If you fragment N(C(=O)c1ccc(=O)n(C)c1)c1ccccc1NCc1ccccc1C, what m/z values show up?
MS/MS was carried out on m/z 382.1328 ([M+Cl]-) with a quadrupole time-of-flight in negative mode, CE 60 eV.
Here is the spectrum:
strong (>30%): 133.0401 [C7H5N2O-] 133.0440
medium (5-30%): 132.0333 197.0690 224.0836 [C13H10N3O-] 240.0711 240.0774 [C13H10N3O2-] 240.0893
weak (<5%): 108.0441 [C6H6NO-] 117.0456 [C7H5N2-] 209.0581
CCS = 196.3
